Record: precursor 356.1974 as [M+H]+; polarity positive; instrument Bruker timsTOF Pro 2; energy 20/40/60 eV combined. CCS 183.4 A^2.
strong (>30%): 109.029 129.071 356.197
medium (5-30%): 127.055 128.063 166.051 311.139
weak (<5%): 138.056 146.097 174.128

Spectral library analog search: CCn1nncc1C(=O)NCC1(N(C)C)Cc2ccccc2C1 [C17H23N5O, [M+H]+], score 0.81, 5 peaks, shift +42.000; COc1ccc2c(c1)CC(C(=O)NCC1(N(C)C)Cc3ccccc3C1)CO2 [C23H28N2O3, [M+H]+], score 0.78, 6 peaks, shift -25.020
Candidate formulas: C13H25N9OS (-0.4 ppm), C20H25N3O3 (+1.5 ppm), C15H31FNO5P (-6.4 ppm); 45 CHNOPSFCl formulas within 10 ppm
MolecularFormula: C20H25N3O3
Formula, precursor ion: C20H26N3O3+
Putative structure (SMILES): Cc1occc1C(=O)NCC(=O)NCC1(N(C)C)Cc2ccccc2C1
